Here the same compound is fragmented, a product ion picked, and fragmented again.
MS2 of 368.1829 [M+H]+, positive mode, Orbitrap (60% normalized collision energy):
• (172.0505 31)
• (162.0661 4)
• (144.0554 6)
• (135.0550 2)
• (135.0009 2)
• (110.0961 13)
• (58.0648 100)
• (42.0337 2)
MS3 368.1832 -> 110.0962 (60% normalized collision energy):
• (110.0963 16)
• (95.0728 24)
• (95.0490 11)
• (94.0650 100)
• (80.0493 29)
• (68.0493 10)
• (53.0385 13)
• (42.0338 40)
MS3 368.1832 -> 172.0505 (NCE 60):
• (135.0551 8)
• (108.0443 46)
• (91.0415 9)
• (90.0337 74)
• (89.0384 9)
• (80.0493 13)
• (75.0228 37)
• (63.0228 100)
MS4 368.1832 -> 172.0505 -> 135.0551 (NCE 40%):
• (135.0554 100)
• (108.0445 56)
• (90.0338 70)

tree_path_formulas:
C18H22N7O2+ -(C11H10N6O2)-> C7H12N+
C18H22N7O2+ -(C9H16N4O)-> C9H6N3O+
{"formula": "C18H21N7O2", "smiles": "O=C(NCC1CCCN(Cc2ncon2)C1)c1cccc(-n2cncn2)c1"}
